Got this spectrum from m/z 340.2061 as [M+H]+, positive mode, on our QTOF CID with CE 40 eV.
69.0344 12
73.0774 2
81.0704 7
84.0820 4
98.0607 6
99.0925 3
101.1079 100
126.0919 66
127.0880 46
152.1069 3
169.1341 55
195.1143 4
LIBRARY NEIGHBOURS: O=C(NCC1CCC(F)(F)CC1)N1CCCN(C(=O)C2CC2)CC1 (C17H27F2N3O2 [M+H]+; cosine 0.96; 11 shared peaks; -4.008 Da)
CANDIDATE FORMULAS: C17H29N3O2S (+2.3 ppm), C18H30NO3P (+7.3 ppm), C12H27F2N7S (-8.4 ppm), C17H26FN3O3 (+8.9 ppm); 28 CHNOPSFCl formulas within 10 ppm
FORMULA: C17H29N3O2S
GROUPS: amide, urea, thioether
NAME: 4-cyclopropanecarbonyl-N-[3-(methylsulfanyl)cyclohexyl]-1,4-diazepane-1-carboxamide
SMILES: CSC1CCCC(NC(=O)N2CCCN(C(=O)C3CC3)CC2)C1
